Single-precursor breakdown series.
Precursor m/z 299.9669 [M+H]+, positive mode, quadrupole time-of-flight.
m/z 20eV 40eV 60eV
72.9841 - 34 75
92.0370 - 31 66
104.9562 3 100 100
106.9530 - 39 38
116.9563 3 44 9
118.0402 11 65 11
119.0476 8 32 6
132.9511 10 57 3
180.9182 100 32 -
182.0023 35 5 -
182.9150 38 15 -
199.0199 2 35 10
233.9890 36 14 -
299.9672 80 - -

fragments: 182.0023 C6H4N3O2S+, 180.9182 C4H2ClO2S2+, 118.0402 C6H4N3+, 116.9563 C4H2ClS+, 92.0370 C5H4N2+
formula: C10H6ClN3O2S2
smiles: N#Cc1ccnc(NS(=O)(=O)c2ccc(Cl)s2)c1
